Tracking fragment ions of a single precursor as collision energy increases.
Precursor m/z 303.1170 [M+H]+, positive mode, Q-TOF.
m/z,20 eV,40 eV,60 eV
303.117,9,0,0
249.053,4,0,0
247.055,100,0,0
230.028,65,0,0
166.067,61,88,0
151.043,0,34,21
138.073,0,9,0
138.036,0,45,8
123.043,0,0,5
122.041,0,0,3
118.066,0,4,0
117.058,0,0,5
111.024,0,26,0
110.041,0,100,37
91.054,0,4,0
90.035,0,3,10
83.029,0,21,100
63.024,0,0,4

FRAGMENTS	247.055 C9H12FN2O3S+; 230.028 C9H9FNO3S+; 166.067 C9H9FNO+; 138.036 C7H5FNO+; 110.041 C6H5FN+
FORMULA	C13H19FN2O3S
NAME	N-[3-(tert-butylsulfamoyl)-4-fluorophenyl]propanamide
SMILES	O=S(=O)(NC(C)(C)C)c1cc(NC(=O)CC)ccc1F
